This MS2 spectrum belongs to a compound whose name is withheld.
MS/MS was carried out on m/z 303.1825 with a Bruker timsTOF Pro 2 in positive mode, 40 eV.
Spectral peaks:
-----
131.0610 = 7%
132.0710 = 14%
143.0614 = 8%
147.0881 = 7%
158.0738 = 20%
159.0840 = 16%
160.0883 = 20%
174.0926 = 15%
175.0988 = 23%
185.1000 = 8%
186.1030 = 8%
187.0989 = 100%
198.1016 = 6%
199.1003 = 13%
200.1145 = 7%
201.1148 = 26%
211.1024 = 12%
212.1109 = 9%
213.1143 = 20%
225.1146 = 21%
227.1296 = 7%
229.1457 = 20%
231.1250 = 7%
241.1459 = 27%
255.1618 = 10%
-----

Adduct [M+H]+ -> M = 303.1825 - 1.0073 = 302.1752 Da
Q: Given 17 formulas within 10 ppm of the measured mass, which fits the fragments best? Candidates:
C14H27N2O3P -2.3 ppm, 80%
C16H22N4O2 +3.1 ppm, 83%
C9H19FN10O +8.2 ppm, 79%
Given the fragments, C16H22N4O2 is the most plausible formula (+3.1 ppm; RDBE 8).
Annotated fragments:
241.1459 C14H17N4+, loss of C2H6O2
225.1146 C13H13N4+, loss of C3H10O2
201.1148 C11H13N4+, loss of C5H10O2
187.0989 C10H11N4+, loss of C6H12O2
175.0988 C9H11N4+, loss of C7H12O2
Pretty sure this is Cc1cnn(-c2cccc(N3CC(CO)OC(C)(C)C3)n2)c1 - formula checks out as C16H22N4O2.
